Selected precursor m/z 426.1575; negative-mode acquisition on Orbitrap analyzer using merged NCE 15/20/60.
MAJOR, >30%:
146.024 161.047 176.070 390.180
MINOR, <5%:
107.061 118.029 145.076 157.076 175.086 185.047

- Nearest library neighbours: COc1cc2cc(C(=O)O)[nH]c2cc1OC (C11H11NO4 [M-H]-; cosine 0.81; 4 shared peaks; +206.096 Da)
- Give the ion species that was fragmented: [M+Cl]-
- Determine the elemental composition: C23H25N3O3
- Annotate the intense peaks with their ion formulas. 390.180 C23H24N3O3-; 176.070 C10H10NO2-; 157.076 C10H9N2-
- Neutral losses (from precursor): ClH (hydrogen chloride) to 390.180
- Give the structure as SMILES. CCC1=Nc2ccccc2N=C(NC(=O)C2CC2)C1c1ccc(OC)c(OC)c1
